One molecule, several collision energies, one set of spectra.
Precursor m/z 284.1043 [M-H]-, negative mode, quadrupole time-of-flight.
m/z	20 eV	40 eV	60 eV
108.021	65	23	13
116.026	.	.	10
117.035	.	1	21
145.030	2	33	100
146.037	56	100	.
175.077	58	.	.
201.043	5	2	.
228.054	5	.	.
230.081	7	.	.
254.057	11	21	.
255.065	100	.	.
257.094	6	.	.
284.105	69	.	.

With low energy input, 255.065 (C13H9N3O3-) is the prominent product ion; with high energy input, 145.030 (C9H5O2-) is.
{"fragments": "255.065 C13H9N3O3-, 254.057 C13H8N3O3-, 175.077 C11H11O2-, 146.037 C7H4N3O-, 145.030 C9H5O2-, 117.035 C8H5O-, 116.026 C6H2N3-, 108.021 C4H2N3O-", "formula": "C15H15N3O3", "smiles": "CCOc1ccc2c(c1)C=C(C(=O)Nc1cn[nH]c1)CO2"}
